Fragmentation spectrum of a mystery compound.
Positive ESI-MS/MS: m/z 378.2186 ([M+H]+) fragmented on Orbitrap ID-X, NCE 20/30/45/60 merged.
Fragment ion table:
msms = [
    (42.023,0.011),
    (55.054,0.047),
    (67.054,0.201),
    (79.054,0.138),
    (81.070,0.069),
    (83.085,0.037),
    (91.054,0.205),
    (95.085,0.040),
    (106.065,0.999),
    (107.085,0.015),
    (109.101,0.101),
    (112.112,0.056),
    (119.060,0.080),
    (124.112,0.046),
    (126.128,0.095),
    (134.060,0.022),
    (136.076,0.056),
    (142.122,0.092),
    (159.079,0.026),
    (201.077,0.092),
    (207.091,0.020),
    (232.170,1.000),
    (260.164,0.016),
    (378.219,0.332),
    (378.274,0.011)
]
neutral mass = 377.2103
diagnostic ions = 91.054 = benzyl/tropylium
formula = C23H27N3O2
rdbe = 12
smiles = c1ccc2ncn(C(C(=O)NC3CCCCCC3CO)c3ccccc3)c2c1
